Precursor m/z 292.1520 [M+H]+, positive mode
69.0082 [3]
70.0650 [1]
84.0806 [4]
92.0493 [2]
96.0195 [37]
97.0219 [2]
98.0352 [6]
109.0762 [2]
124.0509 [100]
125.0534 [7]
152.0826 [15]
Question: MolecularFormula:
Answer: C12H17N7O2
Question: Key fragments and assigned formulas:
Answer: 152.0826 C7H10N3O+, 124.0509 C5H6N3O+, 98.0352 C3H4N3O+, 96.0195 C3H2N3O+, 84.0806 C5H10N+
Question: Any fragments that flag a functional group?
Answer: 84.0806 = tetrahydropyridinium (piperidine type)
Question: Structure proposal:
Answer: CCn1ncc(C(=O)N2CCCCC2c2nc(=O)[nH][nH]2)n1
Question: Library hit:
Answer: 5-[1-(2-ethyl-2H-1,2,3-triazole-4-carbonyl)piperidin-2-yl]-2,3-dihydro-1H-1,2,4-triazol-3-one
Question: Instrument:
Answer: Bruker timsTOF Pro 2
Question: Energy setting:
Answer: 40 eV
Question: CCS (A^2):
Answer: 166.4
